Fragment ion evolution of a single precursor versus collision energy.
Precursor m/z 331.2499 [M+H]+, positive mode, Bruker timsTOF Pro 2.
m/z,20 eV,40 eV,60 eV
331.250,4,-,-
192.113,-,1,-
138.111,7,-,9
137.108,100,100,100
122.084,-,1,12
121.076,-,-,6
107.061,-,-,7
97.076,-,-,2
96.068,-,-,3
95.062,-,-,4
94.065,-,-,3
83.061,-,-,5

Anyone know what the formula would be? C19H30N4O. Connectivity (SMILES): C1(c2nccn2C)N(C(=O)NCC(C)(C)C2=CCCC2)CC1(C)C.
